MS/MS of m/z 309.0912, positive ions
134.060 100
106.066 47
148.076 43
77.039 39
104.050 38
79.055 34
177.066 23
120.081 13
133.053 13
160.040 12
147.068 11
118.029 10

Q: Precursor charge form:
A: [M+H]+
Q: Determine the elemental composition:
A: C14H16N2O4S
Q: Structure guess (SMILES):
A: Cc1ccc2oc(C(=O)NC3(C)CCS(=O)(=O)C3)cc2n1
Q: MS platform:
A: Bruker timsTOF Pro 2
Q: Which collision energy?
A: 60 eV
Q: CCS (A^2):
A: 176.4
